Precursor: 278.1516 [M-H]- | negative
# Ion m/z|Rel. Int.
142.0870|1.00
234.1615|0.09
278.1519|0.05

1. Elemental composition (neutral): C14H21N3O3
2. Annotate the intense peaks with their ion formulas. 234.1615 C13H20N3O-, 142.0870 C7H12NO2-
3. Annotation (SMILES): Cc1n[nH]c(C)c1CC(=O)N1CCCCC1CC(=O)O
4. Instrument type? Bruker timsTOF Pro 2
5. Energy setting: 20 eV
6. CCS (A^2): 167.7
